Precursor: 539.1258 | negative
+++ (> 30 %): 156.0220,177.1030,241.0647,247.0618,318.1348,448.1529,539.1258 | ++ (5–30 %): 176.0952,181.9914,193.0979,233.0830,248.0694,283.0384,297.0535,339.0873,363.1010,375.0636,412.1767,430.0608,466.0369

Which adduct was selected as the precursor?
[M-H]-
State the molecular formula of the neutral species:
C25H25ClN6O4S
Give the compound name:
Pilaralisib
Canonical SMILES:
COc1ccc(Cl)c(Nc2nc3ccccc3nc2NS(=O)(=O)c2cccc(NC(=O)C(C)(C)N)c2)c1
Instrument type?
Orbitrap ID-X
Energy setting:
45% (normalized)
